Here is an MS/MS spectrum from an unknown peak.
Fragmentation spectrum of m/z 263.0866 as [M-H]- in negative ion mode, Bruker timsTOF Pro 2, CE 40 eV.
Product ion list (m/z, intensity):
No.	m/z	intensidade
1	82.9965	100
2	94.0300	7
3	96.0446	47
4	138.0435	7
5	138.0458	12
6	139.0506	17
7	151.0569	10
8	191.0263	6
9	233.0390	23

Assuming [M-H]-, what neutral mass results? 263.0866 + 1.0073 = 264.0939 Da.
Even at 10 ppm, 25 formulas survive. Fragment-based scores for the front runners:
C10H17FN2O3S -2.0 ppm, 97%
C13H16N2O2S +2.4 ppm, 97%
C8H17ClN6S +5.6 ppm, 88%
C10H14F2N2O4 +6.5 ppm, 97%
Tie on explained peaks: C13H16N2O2S vs C10H14F2N2O4. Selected C13H16N2O2S at +2.4 ppm, RDBE 7.
Can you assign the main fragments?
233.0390 C11H9N2O2S-, loss of C2H6
139.0506 C6H7N2O2-, loss of C7H8S
138.0435 C6H6N2O2-, loss of C7H9S
96.0446 C5H6NO-, loss of C8H9NOS
82.9965 C4H3S-, loss of C9H12N2O2
Fragment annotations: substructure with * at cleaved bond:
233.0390 *C(NC(=O)c1c(C)noc1C)c1cccs1
139.0506 *NC(=O)c1c(C)noc1C
138.0435 *NC(=O)c1c(C)noc1C
96.0446 *c1c(C)noc1C
Confirmed: CCC(NC(=O)c1c(C)noc1C)c1cccs1 (C13H16N2O2S).
